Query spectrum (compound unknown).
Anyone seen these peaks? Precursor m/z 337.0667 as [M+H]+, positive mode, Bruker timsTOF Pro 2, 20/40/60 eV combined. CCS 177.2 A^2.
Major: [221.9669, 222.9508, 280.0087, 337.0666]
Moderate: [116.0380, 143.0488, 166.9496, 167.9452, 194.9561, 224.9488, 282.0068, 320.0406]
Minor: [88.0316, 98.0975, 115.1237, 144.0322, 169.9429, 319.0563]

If [M+H]+ is correct, the neutral compound is 337.0667 - 1.0073 = 336.0594 Da.
The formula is C14H17BrN4O (+2.5 ppm, RDBE 8).
Peak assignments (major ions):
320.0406 C14H15BrN3O+, loss of ammonia (H3N)
280.0087 C11H11BrN3O+, loss of C3H7N
222.9508 C8H4BrN2O+, loss of C6H14N2
221.9669 C8H5BrN3+, loss of C6H13NO
194.9561 C7H4BrN2+, loss of C7H14N2O
116.0380 C7H4N2+, loss of C7H14BrN2O
115.1237 C6H15N2+, loss of C8H3BrN2O
These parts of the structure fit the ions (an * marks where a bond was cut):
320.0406 *C(C)CN(CC(*)C)C(=O)c1n[nH]c2ccc(Br)cc12
222.9508 *C(=O)c1n[nH]c2ccc(Br)cc12
194.9561 *c1n[nH]c2ccc(Br)cc12
116.0380 *c1ccc2[nH]nc(*)c2c1
In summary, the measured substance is CC1CN(C(=O)c2n[nH]c3ccc(Br)cc23)CC(C)N1, of composition C14H17BrN4O.
